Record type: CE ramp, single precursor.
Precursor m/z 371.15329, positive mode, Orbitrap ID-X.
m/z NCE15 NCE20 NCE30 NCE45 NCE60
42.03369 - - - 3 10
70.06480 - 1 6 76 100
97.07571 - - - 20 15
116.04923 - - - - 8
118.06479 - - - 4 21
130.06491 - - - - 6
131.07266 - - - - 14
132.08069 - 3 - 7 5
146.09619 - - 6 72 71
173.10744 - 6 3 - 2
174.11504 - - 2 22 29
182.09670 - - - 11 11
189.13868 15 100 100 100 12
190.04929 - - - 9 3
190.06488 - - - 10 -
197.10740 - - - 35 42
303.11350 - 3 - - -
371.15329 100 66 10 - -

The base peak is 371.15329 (C19H23N4O2S+) when the collision energy is low and 70.06480 (C4H8N+) when it is high.
- which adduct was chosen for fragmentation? [M+H]+
- Which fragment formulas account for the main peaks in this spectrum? 197.10740 C13H13N2+; 189.13868 C12H17N2+; 174.11504 C11H14N2+; 146.09619 C10H12N+; 131.07266 C9H9N+; 118.06479 C8H8N+; 97.07571 C5H9N2+; 70.06480 C4H8N+
- Based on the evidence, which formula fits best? C19H22N4O2S
- Structure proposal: Cc1ccccc1N1CCN(CC2=NS(=O)(=O)c3ccccc3N2)CC1
